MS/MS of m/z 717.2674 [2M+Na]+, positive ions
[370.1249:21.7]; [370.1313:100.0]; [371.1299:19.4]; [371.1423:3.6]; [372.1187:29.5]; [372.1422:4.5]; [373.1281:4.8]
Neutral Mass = 347.1401
Formula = C18H22ClN3O2
Instrument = Bruker timsTOF Pro 2
Collision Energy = 20 eV
